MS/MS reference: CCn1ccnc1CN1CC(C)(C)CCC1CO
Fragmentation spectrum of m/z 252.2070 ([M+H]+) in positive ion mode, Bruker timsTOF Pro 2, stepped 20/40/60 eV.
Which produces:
69.045 3 <C3H5N2+>
81.045 11 <C4H5N2+>
88.076 5 <C4H10NO+>
95.086 3 <C7H11+>
97.076 28 <C5H9N2+>
109.076 41 <C6H9N2+>
112.112 4 <C7H14N+>
156.139 100 <C9H18NO+>
252.207 25 <C14H26N3O+>
